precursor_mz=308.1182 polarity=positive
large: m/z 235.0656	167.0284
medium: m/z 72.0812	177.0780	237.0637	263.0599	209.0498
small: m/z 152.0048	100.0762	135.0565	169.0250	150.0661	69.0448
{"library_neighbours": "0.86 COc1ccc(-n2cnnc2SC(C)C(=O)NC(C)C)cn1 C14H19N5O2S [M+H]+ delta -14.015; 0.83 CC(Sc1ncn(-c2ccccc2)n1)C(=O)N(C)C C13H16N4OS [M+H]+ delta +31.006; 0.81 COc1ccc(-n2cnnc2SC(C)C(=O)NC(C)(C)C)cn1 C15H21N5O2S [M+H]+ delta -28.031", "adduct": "[M+H]+", "candidate_formulas": "C14H23Cl2NO2 (+1.1 ppm), C13H17N5O2S (+2.0 ppm), C8H17F4N5OS (+6.3 ppm); 41 CHNOPSFCl formulas within 10 ppm", "formula": "C13H17N5O2S", "smiles": "COc1ccc(-n2cnnc2SC(C)C(=O)N(C)C)cn1", "name": "2-{[4-(6-methoxypyridin-3-yl)-4H-1,2,4-triazol-3-yl]sulfanyl}-N,N-dimethylpropanamide", "instrument": "Bruker timsTOF Pro 2", "collision_energy": "40 eV", "ccs": "170.3"}
